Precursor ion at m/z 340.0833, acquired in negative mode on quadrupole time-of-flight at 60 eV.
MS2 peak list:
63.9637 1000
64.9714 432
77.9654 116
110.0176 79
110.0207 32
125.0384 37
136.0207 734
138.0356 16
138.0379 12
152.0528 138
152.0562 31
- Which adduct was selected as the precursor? [M-H]-
- Neutral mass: 341.0897
- Note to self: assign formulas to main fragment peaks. 110.0176 C6H3FO-; 77.9654 NO2S-; 64.9714 HO2S-; 63.9637 O2S-
- Which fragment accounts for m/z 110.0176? C6H3FO-
- Precursor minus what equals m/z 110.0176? C10H13FNO2S
- Write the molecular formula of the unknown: C16H17F2NO3S
- Unsaturation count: 8
- Structure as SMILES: COc1ccc(C(C)NS(=O)(=O)Cc2ccc(F)cc2)cc1F
- Name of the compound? N-[1-(3-fluoro-4-methoxyphenyl)ethyl]-1-(4-fluorophenyl)methanesulfonamide
